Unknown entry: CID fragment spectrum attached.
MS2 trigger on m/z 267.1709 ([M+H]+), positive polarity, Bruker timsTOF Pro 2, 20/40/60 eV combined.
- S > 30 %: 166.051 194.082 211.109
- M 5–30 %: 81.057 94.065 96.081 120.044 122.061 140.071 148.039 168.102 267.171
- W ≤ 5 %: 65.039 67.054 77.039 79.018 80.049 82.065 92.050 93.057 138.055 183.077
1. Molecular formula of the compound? C14H22N2O3
2. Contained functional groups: ester, amide
3. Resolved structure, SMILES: CCOC(=O)c1c(C)[nH]c(C(=O)NC(C)(C)C)c1C
